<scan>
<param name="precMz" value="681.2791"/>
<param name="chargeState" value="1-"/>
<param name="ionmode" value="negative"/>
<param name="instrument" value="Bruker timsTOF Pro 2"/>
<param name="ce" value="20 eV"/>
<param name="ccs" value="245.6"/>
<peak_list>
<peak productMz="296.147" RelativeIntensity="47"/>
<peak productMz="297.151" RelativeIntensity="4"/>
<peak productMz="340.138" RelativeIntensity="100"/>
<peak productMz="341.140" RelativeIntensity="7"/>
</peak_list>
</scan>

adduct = [2M-H]-
formula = C17H21F2NO4
fragments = 296.147 C16H20F2NO2-
smiles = COC(C)(C(=O)O)C(=O)N1CCC(Cc2ccc(F)c(F)c2)CC1
